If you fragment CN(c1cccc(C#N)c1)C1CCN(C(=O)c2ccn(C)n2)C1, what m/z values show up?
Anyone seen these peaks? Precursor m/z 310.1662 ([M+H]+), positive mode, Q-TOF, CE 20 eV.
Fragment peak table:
109.040=100 (C5H5N2O+)
126.066=4 (C5H8N3O+)
157.076=7 (C10H9N2+)
178.098=27 (C9H12N3O+)
185.108=3 (C12H13N2+)
282.135=15 (C15H16N5O+)
310.167=82 (C17H20N5O+)
CCS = 166.1
